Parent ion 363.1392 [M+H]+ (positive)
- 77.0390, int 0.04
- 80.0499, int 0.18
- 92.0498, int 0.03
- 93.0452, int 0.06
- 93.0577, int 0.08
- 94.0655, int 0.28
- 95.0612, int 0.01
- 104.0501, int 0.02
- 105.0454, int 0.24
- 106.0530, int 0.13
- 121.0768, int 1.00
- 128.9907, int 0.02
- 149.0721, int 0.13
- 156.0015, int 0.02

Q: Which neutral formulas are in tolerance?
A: C9H27N6O3PS2 (-1.2 ppm), C18H20ClFN4O (+2.6 ppm), C17H24ClFO5 (+6.3 ppm); 104 CHNOPSFCl formulas within 10 ppm
Q: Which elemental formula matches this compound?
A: C18H20ClFN4O
Q: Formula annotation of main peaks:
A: 106.0530 C6H6N2+, 93.0452 C5H5N2+, 80.0499 C5H6N+
Q: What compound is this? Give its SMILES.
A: c1c(N2CCC(NC(=O)c3cnn(C)c3C3CC3)C2)ccc(Cl)c1F
Q: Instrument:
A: Bruker timsTOF Pro 2
Q: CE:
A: 60 eV
Q: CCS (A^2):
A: 187.5
